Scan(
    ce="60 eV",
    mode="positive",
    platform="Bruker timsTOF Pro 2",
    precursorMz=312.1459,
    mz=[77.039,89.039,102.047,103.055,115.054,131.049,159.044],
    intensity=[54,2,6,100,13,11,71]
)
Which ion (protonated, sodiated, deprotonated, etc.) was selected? [M+H]+. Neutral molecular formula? C16H17N5O2. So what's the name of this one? 1-(3-methyl-1-benzofuran-2-carbonyl)-3-(1H-1,2,3,4-tetrazol-5-yl)piperidine. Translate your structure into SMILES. Cc1c(C(=O)N2CCCC(c3nnn[nH]3)C2)oc2ccccc12.
